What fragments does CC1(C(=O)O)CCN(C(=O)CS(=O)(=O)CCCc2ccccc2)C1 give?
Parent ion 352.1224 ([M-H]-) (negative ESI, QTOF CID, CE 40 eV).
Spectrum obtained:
m/z 223.0439 93 <C11H11O3S->, 128.0720 100 <C6H10NO2->, 103.9569 10 <C2O3S->, 93.0020 7 <C2H5O2S->, 78.9862 2 <CH3O2S->.
